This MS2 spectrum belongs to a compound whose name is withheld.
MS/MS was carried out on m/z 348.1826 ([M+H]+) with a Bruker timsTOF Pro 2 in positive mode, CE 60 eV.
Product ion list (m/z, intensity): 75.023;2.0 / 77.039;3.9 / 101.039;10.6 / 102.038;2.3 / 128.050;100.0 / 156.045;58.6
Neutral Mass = 347.1746
Precursor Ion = C20H22N5O+
Fragments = 156.045 C10H6NO+; 128.050 C9H6N+; 77.039 C6H5+
Diagnostic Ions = 77.039 = phenyl
Formula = C20H21N5O
Rdbe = 13
Groups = amide; aniline nitrogen; benzene ring; pyridine; piperidine
Smiles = Cc1ccc(NC2CCN(C(=O)c3cccc4cccnc34)CC2)nn1
